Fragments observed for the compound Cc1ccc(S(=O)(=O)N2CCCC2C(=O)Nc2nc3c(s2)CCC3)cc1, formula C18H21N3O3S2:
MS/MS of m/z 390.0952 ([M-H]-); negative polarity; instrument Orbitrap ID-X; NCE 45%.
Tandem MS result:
mz,intensity
106.0294,6
139.0327,23
155.0162,100
390.0956,7
